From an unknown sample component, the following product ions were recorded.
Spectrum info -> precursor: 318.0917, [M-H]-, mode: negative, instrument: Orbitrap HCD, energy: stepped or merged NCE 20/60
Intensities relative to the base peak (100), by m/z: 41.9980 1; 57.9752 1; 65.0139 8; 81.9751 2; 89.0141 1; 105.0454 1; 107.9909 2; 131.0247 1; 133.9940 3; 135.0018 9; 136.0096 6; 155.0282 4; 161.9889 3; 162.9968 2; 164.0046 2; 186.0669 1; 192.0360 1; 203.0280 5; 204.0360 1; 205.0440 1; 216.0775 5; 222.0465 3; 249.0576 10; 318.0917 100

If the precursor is [M-H]-, then M = 318.0917 + 1.0073 = 319.0990 Da.
Searched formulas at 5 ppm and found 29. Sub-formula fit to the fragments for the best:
C15H17N3O3S -0.3 ppm, 89%
C10H18ClN7OS +2.4 ppm, 81%
C9H18N7O2PS +3.0 ppm, 89%
C12H18FN3O4S -3.9 ppm, 74%
C8H20ClFN5O3P +4.2 ppm, 72%
Tie-break: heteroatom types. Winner C15H17N3O3S (-0.3 ppm, RDBE 9); runner-up C9H18N7O2PS needs more element kinds.
Here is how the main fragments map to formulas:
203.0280 C10H7N2OS-, loss of C5H9NO2
161.9889 C7H2N2OS-, loss of C8H14NO2
136.0096 C6H4N2S-, loss of C9H12NO3
135.0018 C6H3N2S-, loss of C9H13NO3
Putative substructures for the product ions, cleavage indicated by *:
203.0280 *c1sc(NC(=O)C2CC2)c(C#N)c1C
136.0096 *Nc1sc(*)c(C)c1C#N
135.0018 *Nc1sc(*)c(C)c1C#N
Best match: Cc1c(C(=O)N2CCOCC2)sc(NC(=O)C2CC2)c1C#N [C15H17N3O3S]
